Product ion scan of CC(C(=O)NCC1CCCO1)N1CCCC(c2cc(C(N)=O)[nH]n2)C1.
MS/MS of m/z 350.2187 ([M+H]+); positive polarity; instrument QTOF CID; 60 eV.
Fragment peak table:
Medium, 5–30 %: m/z 77.039, 79.054, 91.055, 105.071, 118.065, 120.081, 132.082, 133.089, 146.098, 148.113, 161.072
Tall, > 30 %: m/z 204.114
CCS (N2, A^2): 190.4
